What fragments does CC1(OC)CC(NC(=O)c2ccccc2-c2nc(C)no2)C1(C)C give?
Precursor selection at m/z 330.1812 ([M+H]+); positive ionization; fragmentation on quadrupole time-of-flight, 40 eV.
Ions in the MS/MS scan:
peak;mz;Relative;annotation
1;187.0506;100;C10H7N2O2+
2;130.0293;85;C8H4NO+
3;95.0862;16;C7H11+
4;102.0343;11;C7H4N+
5;131.0611;5;C8H7N2+
6;90.0341;3;C6H4N+
7;159.0559;2;C9H7N2O+
Ion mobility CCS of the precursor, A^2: 182.0
